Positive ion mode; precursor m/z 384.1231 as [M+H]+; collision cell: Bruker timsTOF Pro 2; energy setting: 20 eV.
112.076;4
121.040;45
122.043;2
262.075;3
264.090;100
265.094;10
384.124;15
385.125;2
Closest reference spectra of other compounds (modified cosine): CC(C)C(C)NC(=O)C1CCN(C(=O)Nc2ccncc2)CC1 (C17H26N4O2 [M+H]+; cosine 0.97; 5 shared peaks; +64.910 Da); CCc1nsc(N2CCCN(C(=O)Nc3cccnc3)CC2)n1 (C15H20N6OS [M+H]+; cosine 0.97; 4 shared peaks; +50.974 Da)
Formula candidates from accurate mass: C19H18ClN5O2 (+2.4 ppm), C13H20ClF2N5O4 (-3.6 ppm), C14H23F6NS2 (-4.7 ppm), C9H21F4N7OS2 (-7.0 ppm); 131 CHNOPSFCl formulas within 10 ppm
Composition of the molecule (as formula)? C19H18ClN5O2
Rings/DBs: 13
Suggested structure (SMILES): O=C(Nc1cccnc1)N1CCCC(c2nc(-c3ccc(Cl)cc3)no2)C1
